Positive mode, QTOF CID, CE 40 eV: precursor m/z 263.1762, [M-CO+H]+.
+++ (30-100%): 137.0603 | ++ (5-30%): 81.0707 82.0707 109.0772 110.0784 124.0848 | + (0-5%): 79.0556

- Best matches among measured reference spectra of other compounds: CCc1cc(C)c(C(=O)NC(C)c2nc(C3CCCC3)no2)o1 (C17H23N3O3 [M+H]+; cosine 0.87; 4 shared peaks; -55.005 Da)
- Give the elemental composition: C16H22N2O3
- Structure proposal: CCc1oc(C(=O)N2CC(=O)NC3CCCCC32)cc1C
- Common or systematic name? 4-(5-ethyl-4-methylfuran-2-carbonyl)-decahydroquinoxalin-2-one
